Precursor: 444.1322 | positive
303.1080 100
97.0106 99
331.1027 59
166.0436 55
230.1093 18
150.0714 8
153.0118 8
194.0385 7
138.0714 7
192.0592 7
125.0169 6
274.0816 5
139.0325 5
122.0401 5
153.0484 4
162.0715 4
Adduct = [M+H]+
Neutral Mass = 443.1250
Formula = C21H22FN5OS2
Precursor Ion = C21H23FN5OS2+
Fragments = 331.1027 C16H16FN4OS+; 303.1080 C15H16FN4S+; 166.0436 C7H8N3S+; 150.0714 C9H9FN+; 97.0106 C5H5S+
Smiles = O=C(CSc1cc(N2CCN(c3ccccc3F)CC2)ncn1)NCc1cccs1
Instrument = Orbitrap ID-X
Collision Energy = NCE 60%
